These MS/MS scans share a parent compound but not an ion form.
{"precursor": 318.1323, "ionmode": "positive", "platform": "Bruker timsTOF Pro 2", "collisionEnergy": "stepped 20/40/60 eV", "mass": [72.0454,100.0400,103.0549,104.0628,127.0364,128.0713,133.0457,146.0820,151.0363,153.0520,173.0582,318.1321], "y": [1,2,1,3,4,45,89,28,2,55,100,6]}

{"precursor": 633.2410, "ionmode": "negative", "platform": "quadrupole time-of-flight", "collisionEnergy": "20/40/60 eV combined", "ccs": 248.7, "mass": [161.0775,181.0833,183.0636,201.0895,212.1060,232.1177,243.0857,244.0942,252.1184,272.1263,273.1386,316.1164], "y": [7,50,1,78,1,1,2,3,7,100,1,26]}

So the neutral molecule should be 317.1250 from 318.1323 as [M+H]+; 317.1241 from 633.2410 as [2M-H]-.
Deduce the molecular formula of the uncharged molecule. C15H18F3NO3. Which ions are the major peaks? from the [2M-H]- precursor, 316.1164 C15H17F3NO3-; 272.1263 C14H17F3NO-; 201.0895 C11H12F3-; 181.0833 C11H11F2-. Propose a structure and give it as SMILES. FC(F)(F)c1cccc(C(C)N(CC)C(=O)C(C)C(=O)O)c1. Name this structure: 2-[ethyl({1-[3-(trifluoromethyl)phenyl]ethyl})carbamoyl]-2-methylacetic acid.
